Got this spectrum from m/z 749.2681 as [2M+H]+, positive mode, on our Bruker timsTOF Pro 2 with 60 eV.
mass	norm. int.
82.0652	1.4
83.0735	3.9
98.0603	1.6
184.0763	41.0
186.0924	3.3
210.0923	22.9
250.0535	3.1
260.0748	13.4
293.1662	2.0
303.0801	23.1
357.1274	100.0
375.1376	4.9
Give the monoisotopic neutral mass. 374.1300
Molecular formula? C19H22N2O4S
Which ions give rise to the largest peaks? 375.1376 C19H23N2O4S+; 303.0801 C15H15N2O3S+; 250.0535 C12H12NO3S+; 210.0923 C14H12NO+; 83.0735 C5H9N+
What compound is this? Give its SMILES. CN(C(=O)c1cccc(S(=O)(=O)N2CCCC(O)C2)c1)c1ccccc1
Which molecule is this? 3-[(3-hydroxypiperidin-1-yl)sulfonyl]-N-methyl-N-phenylbenzamide
